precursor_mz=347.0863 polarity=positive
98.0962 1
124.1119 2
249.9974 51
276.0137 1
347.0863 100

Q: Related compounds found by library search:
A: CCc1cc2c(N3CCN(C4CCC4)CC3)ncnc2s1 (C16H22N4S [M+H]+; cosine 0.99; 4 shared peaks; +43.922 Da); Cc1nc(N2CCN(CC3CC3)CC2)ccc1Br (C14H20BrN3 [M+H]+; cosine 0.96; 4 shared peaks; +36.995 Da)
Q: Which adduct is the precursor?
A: [M+H]+
Q: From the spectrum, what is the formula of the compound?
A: C16H19BrN4
Q: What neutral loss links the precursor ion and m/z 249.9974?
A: C6H11N
Q: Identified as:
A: 6-bromo-4-(4-cyclobutylpiperazin-1-yl)quinazoline
Q: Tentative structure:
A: c1cc2ncnc(N3CCN(C4CCC4)CC3)c2cc1Br
Q: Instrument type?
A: Orbitrap ID-X
Q: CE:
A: NCE 20%
